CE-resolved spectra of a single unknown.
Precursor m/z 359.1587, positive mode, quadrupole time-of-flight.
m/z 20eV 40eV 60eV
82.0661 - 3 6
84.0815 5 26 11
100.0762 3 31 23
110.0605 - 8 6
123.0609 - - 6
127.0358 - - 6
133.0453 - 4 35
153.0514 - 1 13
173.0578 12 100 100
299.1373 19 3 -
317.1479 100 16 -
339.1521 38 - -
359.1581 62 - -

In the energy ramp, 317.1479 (C15H20F3N2O2+) starts as the base peak and 173.0578 (C9H8F3+) ends as it.
Selected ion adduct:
[M+H]+
Neutral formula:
C17H21F3N2O3
Best-matching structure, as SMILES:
CC(=O)N1CCCC(O)(C(=O)NCc2ccc(C(F)(F)F)cc2C)C1
State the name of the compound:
1-acetyl-3-hydroxy-N-{[2-methyl-4-(trifluoromethyl)phenyl]methyl}piperidine-3-carboxamide
